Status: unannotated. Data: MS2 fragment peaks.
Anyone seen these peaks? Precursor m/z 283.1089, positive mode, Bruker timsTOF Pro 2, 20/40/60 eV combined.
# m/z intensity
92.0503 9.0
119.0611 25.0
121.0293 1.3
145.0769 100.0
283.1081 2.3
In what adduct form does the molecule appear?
[M+H]+
m/z 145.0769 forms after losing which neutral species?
C7H6O3
Which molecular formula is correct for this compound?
C16H14N2O3
Resolved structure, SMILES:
n1c(COC(=O)c2ccc(O)cc2)cn2cccc(C)c12
